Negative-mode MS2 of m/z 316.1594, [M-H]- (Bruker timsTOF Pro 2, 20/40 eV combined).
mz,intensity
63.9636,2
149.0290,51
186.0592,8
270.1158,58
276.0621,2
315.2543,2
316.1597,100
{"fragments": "270.1158 C13H20NO3S-, 186.0592 C8H12NO2S-, 149.0290 C5H9O3S-", "formula": "C15H27NO4S", "smiles": "O=S(=O)(NC1CC(OCC)C12CCCC2)C1(COC)CC1", "name": "N-{3-ethoxyspiro[3.4]octan-1-yl}-1-(methoxymethyl)cyclopropane-1-sulfonamide"}
